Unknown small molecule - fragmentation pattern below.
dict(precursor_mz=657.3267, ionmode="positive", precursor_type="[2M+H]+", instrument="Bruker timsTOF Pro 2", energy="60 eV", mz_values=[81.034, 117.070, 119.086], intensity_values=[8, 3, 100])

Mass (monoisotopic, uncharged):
328.1587
Give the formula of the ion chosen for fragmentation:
C38H43F2N4O4+
What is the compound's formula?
C19H21FN2O2
What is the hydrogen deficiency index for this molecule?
10
Notes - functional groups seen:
amide, benzene ring, aryl fluoride
Give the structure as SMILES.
CCc1ccc(CNC(=O)CNC(=O)Cc2cccc(F)c2)cc1
Common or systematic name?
N-[(4-ethylphenyl)methyl]-2-[2-(3-fluorophenyl)acetamido]acetamide
